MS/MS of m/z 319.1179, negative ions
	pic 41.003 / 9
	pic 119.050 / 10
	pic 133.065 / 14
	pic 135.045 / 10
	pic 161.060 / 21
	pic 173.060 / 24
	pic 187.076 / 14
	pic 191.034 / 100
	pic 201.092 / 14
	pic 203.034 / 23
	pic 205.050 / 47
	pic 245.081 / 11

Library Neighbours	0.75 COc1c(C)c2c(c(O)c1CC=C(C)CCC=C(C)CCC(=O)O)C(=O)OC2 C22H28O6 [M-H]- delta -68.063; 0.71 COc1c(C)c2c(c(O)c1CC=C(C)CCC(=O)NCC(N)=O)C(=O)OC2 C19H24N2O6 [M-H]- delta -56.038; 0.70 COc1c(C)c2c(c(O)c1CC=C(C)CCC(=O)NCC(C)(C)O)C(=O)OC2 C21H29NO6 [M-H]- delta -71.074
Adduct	[M-H]-
Neutral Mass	320.1260
Formula	C17H20O6
Class	Isocoumarans / Isobenzofuranones
Np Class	Polyketides; Cyclic polyketides
Smiles	O=C1OCc2c(C)c(OC)c(CC=C(C)CCC(=O)O)c(O)c21
Name	mycophenolic acid
Main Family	Trichocomaceae
Instrument	Orbitrap ID-X
Collision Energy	60% (normalized)
